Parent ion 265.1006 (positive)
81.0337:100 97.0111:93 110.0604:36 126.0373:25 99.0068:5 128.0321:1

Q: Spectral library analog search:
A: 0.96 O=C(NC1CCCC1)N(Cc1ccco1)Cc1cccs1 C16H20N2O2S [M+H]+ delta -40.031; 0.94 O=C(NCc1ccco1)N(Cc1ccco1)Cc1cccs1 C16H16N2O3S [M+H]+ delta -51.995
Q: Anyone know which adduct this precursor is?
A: [M+H]+
Q: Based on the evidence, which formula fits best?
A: C13H16N2O2S
Q: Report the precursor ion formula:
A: C13H17N2O2S+
Q: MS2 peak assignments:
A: 110.0604 C6H8NO+, 97.0111 C5H5S+, 81.0337 C5H5O+
Q: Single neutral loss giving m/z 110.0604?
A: C7H9NOS
Q: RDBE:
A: 7
Q: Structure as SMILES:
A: CCNC(=O)N(Cc1ccco1)Cc1cccs1
Q: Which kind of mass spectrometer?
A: Bruker timsTOF Pro 2
Q: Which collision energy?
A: 20 eV
Q: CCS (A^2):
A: 154.8
